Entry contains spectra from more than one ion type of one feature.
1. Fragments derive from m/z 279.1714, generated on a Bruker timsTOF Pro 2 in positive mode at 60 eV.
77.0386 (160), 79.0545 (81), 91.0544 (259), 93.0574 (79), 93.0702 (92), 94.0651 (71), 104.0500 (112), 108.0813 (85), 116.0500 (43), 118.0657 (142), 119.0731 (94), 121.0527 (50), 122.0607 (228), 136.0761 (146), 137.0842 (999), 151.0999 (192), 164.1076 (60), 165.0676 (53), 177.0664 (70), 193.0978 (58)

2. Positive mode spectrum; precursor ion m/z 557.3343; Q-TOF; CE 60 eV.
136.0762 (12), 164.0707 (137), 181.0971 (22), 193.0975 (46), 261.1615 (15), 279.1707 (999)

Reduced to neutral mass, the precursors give 278.1641 from 279.1714 as [M+H]+; 278.1635 from 557.3343 as [2M+H]+.
{"formula": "C15H22N2O3", "fragments": "from the [2M+H]+ precursor, 279.1707 C15H23N2O3+; 193.0975 C10H13N2O2+; 164.0707 C9H10NO2+", "smiles": "CC(C)c1cc(C(=O)N2CCC(O)C2(C)C)cc(O)n1"}
